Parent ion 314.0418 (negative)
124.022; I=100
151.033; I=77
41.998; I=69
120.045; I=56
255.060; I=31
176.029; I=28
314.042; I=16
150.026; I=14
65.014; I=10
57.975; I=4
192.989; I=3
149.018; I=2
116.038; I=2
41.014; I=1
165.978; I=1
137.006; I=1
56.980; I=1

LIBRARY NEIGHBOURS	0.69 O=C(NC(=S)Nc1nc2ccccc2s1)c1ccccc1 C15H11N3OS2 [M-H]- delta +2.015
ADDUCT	[M-H]-
FORMULA	C15H13N3OS2
DIAGNOSTIC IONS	41.998 = cyanate
GROUPS	amide; nitrile; benzene ring; thiophene
SMILES	Cc1sc(NC(=S)NC(=O)c2ccccc2)c(C#N)c1C
INSTRUMENT	Orbitrap ID-X, MSn scans merged into one pseudo-MS2
COLLISION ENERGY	stepped or merged NCE 15/20/40/60
